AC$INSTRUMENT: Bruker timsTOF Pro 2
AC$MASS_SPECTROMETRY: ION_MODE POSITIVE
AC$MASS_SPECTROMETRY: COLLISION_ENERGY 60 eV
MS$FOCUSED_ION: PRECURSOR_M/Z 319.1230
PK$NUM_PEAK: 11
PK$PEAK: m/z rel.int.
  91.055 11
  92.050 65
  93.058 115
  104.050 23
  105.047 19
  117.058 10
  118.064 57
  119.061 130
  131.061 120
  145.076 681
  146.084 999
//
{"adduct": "[M+H]+", "formula": "C15H18N4O2S", "groups": "pyridine; imidazole", "smiles": "n1c(CS(=O)Cc2noc(C(C)C)n2)cn2cccc(C)c12"}
